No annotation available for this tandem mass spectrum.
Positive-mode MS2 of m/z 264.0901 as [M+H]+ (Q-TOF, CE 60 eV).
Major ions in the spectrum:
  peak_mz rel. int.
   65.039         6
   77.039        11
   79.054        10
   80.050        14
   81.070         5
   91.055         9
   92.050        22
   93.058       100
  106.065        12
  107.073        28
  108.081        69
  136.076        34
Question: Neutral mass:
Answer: 263.0825
Question: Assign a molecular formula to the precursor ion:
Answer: C13H15ClN3O+
Question: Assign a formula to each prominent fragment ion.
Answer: 136.076 C8H10NO+, 108.081 C7H10N+, 93.058 C6H7N+
Question: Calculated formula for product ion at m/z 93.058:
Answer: C6H7N+
Question: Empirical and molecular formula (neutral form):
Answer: C13H14ClN3O
Question: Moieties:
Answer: aniline nitrogen; pyridine; aryl chloride
Question: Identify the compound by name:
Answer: 3-{[(5-chloropyridin-2-yl)amino]methyl}-4,6-dimethyl-1,2-dihydropyridin-2-one
Question: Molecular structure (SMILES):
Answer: Cc1cc(C)c(CNc2ccc(Cl)cn2)c(=O)[nH]1
